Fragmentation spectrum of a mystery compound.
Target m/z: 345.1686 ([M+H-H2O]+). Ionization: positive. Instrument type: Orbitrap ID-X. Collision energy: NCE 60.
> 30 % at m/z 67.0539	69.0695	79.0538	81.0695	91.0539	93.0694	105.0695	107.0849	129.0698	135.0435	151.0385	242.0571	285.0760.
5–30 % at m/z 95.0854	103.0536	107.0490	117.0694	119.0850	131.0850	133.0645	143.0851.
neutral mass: 362.1729
precursor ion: C20H25O5+
fragments: 242.0571 C14H10O4+; 151.0385 C8H7O3+; 135.0435 C8H7O2+; 105.0695 C8H9+; 91.0539 C7H7+; 79.0538 C6H7+; 69.0695 C5H9+; 67.0539 C5H7+
formula: C20H26O6
rdbe: 8
class: Prenol lipids
groups: lactone; ketone; alcohol
smiles: C=C1C(=O)C23C(=O)OC4CCC(C)(C)C5C(O)OCC45C2CCC1C3O
name: Enmein, 13-deoxy-19-hydroxy-, (19R)-
